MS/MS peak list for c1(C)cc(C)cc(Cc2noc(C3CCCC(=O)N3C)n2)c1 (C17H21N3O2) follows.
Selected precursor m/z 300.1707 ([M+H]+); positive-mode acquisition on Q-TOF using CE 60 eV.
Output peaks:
LARGE, over 30%: 84.0805 [C5H10N+] 112.0758 [C6H10NO+] 91.0543 [C7H7+] 119.0856 [C9H11+] | MEDIUM, 5 to 30%: 77.0386 [C6H5+] 82.0649 [C5H8N+] 104.0619 [C8H8+] 117.0702 [C9H9+] 103.0544 [C8H7+] | SMALL, up to 5%: 146.0835 [C9H10N2+] 79.0536 115.0551
CCS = 177.1
